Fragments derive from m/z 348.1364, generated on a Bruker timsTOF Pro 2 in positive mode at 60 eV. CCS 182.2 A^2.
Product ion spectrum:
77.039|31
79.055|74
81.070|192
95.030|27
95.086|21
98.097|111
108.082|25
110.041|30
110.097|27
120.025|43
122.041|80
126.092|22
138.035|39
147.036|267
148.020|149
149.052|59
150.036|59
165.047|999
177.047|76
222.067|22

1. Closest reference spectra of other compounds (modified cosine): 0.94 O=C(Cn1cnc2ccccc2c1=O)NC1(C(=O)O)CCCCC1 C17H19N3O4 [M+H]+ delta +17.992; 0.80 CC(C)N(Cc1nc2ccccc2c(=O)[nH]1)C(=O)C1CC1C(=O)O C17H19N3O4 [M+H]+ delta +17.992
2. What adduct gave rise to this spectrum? [M+H]+
3. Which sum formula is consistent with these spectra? C17H18FN3O4
4. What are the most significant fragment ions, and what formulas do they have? 165.047 C8H6FN2O+; 147.036 C8H4FN2+; 81.070 C6H9+
5. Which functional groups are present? carboxylic acid, amide, benzene ring, pyrimidine, aryl fluoride
6. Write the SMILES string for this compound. O=C(Cn1cnc2ccc(F)cc2c1=O)NC1(C(=O)O)CCCCC1
